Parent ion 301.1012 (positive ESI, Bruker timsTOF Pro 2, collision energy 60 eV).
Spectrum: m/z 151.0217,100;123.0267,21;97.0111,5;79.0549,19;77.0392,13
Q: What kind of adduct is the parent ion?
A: [M+H]+
Q: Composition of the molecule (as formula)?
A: C16H16N2O2S
Q: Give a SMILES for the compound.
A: CNC(=O)c1cccc(NC(=O)c2cc3c(s2)CCC3)c1
